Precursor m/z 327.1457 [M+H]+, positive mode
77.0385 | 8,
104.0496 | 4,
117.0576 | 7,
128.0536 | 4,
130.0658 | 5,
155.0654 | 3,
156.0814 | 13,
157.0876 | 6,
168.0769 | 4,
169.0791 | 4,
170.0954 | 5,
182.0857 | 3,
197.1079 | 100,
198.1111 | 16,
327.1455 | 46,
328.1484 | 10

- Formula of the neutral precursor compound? C17H18N4O3
- RDBE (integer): 11
- Give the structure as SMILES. COCc1nn(Cc2nn(-c3ccccc3)c3c2CCC3)c(=O)o1
- MS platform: Bruker timsTOF Pro 2
- CE: 20/40/60 eV combined
- CCS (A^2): 179.3
